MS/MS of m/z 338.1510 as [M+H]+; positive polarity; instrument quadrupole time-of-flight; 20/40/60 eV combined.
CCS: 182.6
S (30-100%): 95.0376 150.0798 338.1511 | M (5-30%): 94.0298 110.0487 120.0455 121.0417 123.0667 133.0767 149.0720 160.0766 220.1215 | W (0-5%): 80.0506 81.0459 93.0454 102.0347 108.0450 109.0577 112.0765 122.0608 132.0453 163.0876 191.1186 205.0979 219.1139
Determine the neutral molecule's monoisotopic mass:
337.1426
Fragment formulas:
220.1215 C12H16N2O2+; 150.0798 C8H10N2O+; 121.0417 C6H5N2O+; 120.0455 C7H6NO+; 95.0376 C5H5NO+
Chemical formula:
C19H19N3O3
Unsaturation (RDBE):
12
What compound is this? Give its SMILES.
CC1CN(C(=O)C(C)(C)Oc2ccc(C#N)cc2)c2cccnc2O1
